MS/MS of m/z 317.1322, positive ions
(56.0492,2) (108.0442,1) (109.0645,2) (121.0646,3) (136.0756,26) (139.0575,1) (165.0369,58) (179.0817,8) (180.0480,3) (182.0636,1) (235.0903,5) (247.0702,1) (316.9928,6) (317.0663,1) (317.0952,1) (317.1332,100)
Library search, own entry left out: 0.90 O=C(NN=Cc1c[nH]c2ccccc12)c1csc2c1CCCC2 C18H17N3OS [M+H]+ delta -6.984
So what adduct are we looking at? [M+H]+
Which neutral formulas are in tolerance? C17H17F5 (-0.4 ppm), C11H19F3N2O5 (+1.0 ppm), C17H20N2O2S (+1.2 ppm), C22H17FO (-4.5 ppm); 25 CHNOPSFCl formulas within 5 ppm
Based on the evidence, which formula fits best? C17H20N2O2S
SMILES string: C1CCc2c(C(=O)NN=C(CC)c3ccc(C)o3)csc2C1
Which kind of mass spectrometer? Orbitrap ID-X
Which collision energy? NCE 20%
